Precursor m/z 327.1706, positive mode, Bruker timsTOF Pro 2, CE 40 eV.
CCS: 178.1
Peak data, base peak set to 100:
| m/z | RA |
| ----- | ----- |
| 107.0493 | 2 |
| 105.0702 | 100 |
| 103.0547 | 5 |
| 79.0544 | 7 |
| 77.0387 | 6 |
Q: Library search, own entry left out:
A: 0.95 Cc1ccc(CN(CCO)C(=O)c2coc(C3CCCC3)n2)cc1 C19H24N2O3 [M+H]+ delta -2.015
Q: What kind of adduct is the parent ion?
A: [M+H]+
Q: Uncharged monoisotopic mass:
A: 326.1630
Q: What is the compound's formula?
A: C19H22N2O3
Q: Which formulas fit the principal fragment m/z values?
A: 105.0702 C8H9+; 103.0547 C8H7+; 79.0544 C6H7+; 77.0387 C6H5+
Q: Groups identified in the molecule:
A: amide; benzene ring
Q: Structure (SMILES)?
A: Cc1ccccc1CN(C)C(=O)CNC(=O)COc1ccccc1
